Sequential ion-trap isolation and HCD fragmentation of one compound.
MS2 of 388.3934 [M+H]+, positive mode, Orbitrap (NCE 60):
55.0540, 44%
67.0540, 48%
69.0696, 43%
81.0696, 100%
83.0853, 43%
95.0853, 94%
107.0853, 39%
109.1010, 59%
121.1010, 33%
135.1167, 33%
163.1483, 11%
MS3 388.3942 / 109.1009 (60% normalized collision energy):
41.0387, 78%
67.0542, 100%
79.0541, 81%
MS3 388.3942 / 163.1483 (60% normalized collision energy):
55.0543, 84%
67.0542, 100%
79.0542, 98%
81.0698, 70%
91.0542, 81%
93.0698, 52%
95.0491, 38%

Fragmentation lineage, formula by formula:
C27H50N+, minus C19H37N gives C8H13+
C27H50N+, minus C15H31N gives C12H19+
Formula	C27H49N
Smiles	CC(C)CCCC(C)C1CCC2C3CCC4CC(N)CCC4(C)C3CCC12C
